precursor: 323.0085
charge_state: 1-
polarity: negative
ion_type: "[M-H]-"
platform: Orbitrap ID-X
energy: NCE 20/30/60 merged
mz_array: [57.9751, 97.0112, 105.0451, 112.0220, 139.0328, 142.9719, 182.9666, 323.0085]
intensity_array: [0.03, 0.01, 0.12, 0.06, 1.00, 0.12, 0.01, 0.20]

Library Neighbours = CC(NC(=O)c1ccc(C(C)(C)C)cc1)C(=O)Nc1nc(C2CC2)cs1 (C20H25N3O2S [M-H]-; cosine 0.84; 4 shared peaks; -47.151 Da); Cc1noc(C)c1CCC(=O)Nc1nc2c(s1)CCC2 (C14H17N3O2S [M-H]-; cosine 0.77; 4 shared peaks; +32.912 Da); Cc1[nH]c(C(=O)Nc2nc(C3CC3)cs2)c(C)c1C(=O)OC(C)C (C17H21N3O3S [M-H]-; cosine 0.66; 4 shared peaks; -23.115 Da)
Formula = C14H13ClN2OS2
Fragments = 142.9719 C6H4ClS-, 139.0328 C6H7N2S-, 112.0220 C5H6NS-, 57.9751 CNS-
Smiles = c12nc(NC(=O)CSc3ccc(Cl)cc3)sc1CCC2
